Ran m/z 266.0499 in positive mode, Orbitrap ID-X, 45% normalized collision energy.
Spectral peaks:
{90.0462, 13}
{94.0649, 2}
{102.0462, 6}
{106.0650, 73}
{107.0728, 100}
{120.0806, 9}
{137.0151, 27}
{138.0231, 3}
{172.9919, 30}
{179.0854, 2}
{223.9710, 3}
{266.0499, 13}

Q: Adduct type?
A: [M+H]+
Q: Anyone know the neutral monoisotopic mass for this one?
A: 265.0425
Q: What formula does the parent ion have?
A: C14H14Cl2N+
Q: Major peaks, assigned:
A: 172.9919 C8H7Cl2+, 137.0151 C8H6Cl+, 120.0806 C8H10N+, 107.0728 C7H9N+, 106.0650 C7H8N+, 102.0462 C8H6+, 90.0462 C7H6+
Q: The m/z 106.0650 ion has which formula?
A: C7H8N+
Q: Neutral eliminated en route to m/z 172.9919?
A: C6H7N
Q: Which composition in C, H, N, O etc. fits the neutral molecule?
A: C14H13Cl2N
Q: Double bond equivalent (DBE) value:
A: 8
Q: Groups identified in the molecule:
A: aniline nitrogen; benzene ring; aryl chloride
Q: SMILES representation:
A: c1cc(N)ccc1CCc1ccc(Cl)c(Cl)c1
Q: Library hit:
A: 4-(3,4-Dichlorophenethyl)aniline
